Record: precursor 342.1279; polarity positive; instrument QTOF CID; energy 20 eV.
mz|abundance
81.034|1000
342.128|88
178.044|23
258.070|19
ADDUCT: [M+H]+
FORMULA: C18H19N3O2S
GROUPS: thioether; benzene ring; furan
SMILES: c1ccc(-c2nnc(SC3CCOCC3)n2Cc2ccco2)cc1
